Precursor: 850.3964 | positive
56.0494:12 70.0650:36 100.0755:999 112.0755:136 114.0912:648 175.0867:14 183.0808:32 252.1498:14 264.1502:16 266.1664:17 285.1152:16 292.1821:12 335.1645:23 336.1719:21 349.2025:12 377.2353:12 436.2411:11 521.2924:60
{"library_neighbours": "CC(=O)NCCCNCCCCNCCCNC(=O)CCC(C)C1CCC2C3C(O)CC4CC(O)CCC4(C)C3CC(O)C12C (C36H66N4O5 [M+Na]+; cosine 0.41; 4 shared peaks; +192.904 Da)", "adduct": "[M+H]+", "formula": "C46H55N7O7S", "smiles": "Cc1nn(C)c(COc2ccc(N3CCN(S(=O)(=O)N(C)C)CC3)cc2)c1-c1cccc2c(CCCOc3cccc4ccccc34)c(C(=O)O)n(CCN3CCOCC3)c12", "instrument": "Orbitrap ID-X", "collision_energy": "NCE 30%"}
